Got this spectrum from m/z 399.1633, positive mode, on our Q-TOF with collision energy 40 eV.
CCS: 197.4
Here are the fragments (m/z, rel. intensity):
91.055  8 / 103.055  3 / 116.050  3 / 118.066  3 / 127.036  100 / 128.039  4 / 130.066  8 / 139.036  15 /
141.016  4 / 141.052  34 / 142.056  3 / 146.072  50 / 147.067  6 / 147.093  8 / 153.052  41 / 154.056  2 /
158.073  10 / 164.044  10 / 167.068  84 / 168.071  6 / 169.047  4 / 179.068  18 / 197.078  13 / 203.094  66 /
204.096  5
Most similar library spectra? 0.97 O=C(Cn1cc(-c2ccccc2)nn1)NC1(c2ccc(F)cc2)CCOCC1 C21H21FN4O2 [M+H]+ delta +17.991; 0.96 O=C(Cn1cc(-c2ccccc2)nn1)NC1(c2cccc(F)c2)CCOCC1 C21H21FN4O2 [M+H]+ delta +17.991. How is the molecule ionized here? [M+H]+. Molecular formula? C21H20F2N4O2. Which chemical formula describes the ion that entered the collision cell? C21H21F2N4O2+. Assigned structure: n1nn(CC(=O)NC2(c3ccc(F)cc3F)CCOCC2)cc1-c1ccccc1.
